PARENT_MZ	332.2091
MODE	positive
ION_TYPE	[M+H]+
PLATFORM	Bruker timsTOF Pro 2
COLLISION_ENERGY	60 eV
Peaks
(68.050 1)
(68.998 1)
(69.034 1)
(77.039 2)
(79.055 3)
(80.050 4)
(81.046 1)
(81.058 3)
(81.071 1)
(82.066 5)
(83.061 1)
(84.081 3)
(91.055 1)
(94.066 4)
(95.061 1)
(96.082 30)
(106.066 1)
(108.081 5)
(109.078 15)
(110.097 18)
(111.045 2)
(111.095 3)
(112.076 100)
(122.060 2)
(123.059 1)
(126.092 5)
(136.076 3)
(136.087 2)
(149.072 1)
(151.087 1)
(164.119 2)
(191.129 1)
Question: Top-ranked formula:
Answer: C17H25N5O2
Question: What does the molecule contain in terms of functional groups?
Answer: alcohol; tertiary amine; piperidine; pyrazole
Question: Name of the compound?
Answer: 3-[(3-cyclopropyl-1,2,4-oxadiazol-5-yl)methyl]-1-[2-(1-methyl-1H-pyrazol-5-yl)ethyl]piperidin-3-ol
Question: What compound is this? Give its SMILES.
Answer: c1(C2CC2)noc(CC2(O)CCCN(CCc3ccnn3C)C2)n1
